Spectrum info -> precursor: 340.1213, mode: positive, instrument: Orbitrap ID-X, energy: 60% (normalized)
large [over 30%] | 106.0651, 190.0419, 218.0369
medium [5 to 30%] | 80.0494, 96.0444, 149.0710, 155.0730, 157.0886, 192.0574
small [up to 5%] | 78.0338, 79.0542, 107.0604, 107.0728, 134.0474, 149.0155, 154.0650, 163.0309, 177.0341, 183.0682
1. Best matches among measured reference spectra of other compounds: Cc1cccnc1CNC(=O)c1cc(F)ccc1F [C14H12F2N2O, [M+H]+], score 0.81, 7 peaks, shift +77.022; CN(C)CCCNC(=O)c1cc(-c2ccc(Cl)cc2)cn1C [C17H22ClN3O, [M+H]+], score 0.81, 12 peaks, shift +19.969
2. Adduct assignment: [M+H]+
3. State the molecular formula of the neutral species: C19H18ClN3O
4. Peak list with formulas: 218.0369 C12H9ClNO+; 190.0419 C11H9ClN+; 157.0886 C11H11N+; 149.0710 C8H9N2O+; 106.0651 C7H8N+
5. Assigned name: 4-(4-CHLOROPHENYL)-1-METHYL-N-[1-(PYRIDIN-3-YL)ETHYL]-1H-PYRROLE-2-CARBOXAMIDE
6. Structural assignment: CC(NC(=O)c1cc(-c2ccc(Cl)cc2)cn1C)c1cccnc1
